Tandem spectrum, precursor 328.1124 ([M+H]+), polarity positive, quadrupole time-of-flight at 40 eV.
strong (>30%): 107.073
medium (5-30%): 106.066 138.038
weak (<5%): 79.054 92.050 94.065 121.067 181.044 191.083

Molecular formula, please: C17H17N3O2S. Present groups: methoxy; thioether; benzene ring; pyridine. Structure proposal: COc1cccc(Cc2nnc(SCc3cncc(C)c3)o2)c1.
